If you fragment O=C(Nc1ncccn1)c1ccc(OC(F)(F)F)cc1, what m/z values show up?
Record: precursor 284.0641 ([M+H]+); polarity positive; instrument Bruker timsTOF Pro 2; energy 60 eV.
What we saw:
above 30% of base peak: [75.0237	95.0295]
5-30%: [74.0160	92.0260	161.0214	189.0205]
below 5%: [123.0356]
CCS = 158.0
